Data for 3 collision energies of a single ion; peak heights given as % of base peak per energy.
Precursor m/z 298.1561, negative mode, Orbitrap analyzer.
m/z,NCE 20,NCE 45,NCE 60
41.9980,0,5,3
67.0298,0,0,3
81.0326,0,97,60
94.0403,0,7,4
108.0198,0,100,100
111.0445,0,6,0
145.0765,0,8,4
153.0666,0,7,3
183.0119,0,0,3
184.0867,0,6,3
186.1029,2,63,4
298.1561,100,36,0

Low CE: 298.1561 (C17H20N3O2-) most intense. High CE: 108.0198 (C4H2N3O-) most intense.
adduct	[M-H]-
fragments	186.1029 C11H12N3-, 108.0198 C4H2N3O-, 81.0326 C3H3N3-
formula	C17H21N3O2
smiles	Cc1cccc(Cn2nccc2NC(=O)C2CCOCC2)c1
